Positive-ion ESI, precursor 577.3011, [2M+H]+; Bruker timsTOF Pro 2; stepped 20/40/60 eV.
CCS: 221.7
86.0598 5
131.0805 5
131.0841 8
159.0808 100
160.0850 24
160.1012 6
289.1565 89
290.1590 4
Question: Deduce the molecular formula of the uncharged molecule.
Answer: C16H20N2O3
Question: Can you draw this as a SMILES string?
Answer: Cc1c(C(C)NC(=O)C2CC(O)CN2)oc2ccccc12
